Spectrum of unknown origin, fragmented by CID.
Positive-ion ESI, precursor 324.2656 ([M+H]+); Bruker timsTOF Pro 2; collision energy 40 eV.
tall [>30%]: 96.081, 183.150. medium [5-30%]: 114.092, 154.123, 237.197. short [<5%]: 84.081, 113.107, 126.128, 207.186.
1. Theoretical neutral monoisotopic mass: 323.2573
2. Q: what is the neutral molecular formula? C18H33N3O2
3. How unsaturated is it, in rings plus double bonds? 4
4. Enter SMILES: CC(C)C(=O)NC1CCCN(CC(=O)N2CC(C)CC(C)C2)C1
5. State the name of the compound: N-{1-[2-(3,5-dimethylpiperidin-1-yl)-2-oxoethyl]piperidin-3-yl}-2-methylpropanamide
